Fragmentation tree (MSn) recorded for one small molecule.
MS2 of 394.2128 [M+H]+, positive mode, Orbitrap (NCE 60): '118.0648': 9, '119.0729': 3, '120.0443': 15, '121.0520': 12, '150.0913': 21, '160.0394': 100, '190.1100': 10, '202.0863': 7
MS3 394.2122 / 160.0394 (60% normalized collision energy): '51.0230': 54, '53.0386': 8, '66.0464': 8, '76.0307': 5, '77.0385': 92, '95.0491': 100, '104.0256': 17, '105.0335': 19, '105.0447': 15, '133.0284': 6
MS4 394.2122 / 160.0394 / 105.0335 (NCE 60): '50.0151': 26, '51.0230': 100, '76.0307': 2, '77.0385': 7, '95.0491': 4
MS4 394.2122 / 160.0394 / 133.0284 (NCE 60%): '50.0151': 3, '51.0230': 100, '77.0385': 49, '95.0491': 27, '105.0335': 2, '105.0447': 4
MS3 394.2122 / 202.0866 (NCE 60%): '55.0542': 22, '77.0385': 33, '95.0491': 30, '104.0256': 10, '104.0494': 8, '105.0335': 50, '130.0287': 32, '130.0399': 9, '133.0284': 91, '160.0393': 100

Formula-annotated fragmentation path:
C23H28N3O3+, minus C14H22N2O gives C9H6NO2+, minus C2HNO gives C7H5O+
C23H28N3O3+, minus C14H22N2O gives C9H6NO2+, minus CHN gives C8H5O2+
C23H28N3O3+, minus C11H16N2O gives C12H12NO2+
Question: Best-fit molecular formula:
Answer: C23H27N3O3
Question: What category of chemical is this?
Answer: Piperazines
Question: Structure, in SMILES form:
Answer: C1CN(c2ccccc2OC)CCN1CCCCN1C(=O)c2ccccc2C1=O
